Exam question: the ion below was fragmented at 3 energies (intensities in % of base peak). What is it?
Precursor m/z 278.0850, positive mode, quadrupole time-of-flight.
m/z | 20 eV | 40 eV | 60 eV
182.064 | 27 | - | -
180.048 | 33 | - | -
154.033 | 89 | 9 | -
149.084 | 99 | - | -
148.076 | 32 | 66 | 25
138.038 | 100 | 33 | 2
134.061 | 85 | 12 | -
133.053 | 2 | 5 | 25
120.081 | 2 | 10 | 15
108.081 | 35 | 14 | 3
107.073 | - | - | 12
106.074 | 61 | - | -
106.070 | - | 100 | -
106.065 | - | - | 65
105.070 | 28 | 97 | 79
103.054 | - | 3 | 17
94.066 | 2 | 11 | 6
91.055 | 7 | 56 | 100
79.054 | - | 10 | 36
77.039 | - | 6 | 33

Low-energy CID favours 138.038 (C7H8NS+), whereas high-energy CID favours 91.055 (C7H7+).
{"adduct": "[M+H]+", "formula": "C14H15NO3S", "smiles": "Cc1ccc(NC(=O)CS(=O)c2ccoc2C)cc1"}
